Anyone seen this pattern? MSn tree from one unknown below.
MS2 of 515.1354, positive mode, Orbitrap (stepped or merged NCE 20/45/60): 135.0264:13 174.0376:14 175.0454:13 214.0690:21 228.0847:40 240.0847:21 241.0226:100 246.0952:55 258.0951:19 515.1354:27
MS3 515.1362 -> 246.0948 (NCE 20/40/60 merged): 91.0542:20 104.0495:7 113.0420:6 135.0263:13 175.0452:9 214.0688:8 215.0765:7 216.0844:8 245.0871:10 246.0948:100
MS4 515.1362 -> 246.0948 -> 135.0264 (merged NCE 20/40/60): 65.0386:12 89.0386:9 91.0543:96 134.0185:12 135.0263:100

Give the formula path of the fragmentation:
C25H22F3N4O3S+ -(C11H6F3N3O2)-> C14H16NOS+
Ion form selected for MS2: [M+H]+. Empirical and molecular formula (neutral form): C25H21F3N4O3S. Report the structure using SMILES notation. O=C(NCC1(c2nc(-c3ccccc3)cs2)CCOCC1)c1cccc(-c2noc(C(F)(F)F)n2)c1.
